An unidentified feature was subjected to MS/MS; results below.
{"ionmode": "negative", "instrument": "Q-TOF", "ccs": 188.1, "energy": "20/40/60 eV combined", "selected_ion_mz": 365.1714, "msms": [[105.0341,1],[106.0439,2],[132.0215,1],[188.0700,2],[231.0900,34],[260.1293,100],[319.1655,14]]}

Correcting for [M+HCOO]-, the parent compound comes out at 365.1714 - 44.9982 = 320.1732 Da.
Elemental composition C17H24N2O4 (-1.3 ppm, RDBE 7), picked from 28 formulas within 10 ppm.
Consistent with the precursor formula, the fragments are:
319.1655 C17H23N2O4-, loss of formic acid from the adduct (CH2O2)
260.1293 C15H18NO3-, loss of C3H7NO3
Which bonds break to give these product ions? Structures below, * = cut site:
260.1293 *C1(O)CCCN(C(=O)Cc2ccc(OCC)cc2)C1
The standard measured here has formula C17H24N2O4 and structure c1cc(OCC)ccc1CC(=O)N1CCCC(O)(CC(N)=O)C1.
